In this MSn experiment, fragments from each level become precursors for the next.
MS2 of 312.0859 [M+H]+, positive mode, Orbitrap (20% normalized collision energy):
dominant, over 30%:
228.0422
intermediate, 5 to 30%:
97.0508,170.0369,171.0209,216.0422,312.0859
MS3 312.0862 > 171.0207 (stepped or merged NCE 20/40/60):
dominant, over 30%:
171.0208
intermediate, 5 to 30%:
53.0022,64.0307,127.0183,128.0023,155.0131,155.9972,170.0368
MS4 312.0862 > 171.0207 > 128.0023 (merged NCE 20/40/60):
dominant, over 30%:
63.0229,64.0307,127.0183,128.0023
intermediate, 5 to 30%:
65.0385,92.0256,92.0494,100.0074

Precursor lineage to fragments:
C12H15ClN5O3+ -(C4H7N5O)-> C8H8ClO2+ -(C2H3O)-> C6H5ClO+
Q: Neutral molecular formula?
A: C12H14ClN5O3
Q: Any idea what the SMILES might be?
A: COc1cc(CNc2ncn[nH]2)cc(Cl)c1OCC(N)=O
